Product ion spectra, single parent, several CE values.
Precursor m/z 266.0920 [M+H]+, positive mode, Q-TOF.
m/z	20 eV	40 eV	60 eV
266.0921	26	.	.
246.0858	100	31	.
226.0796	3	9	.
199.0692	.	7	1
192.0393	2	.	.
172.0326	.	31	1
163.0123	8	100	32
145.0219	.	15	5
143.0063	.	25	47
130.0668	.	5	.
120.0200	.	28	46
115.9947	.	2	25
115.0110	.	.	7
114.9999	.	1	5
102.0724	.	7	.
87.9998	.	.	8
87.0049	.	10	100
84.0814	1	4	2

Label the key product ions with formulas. 246.0858 C10H11F3N3O+; 172.0326 C6H4F2N3O+; 163.0123 C5H2F3N2O+; 145.0219 C5H3F2N2O+; 143.0063 C5HF2N2O+; 120.0200 C5H2N3O+. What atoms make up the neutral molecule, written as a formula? C10H11F4N3O. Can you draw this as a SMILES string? C1CN(C(=O)c2[nH]ncc2C(F)(F)F)CCC1F.
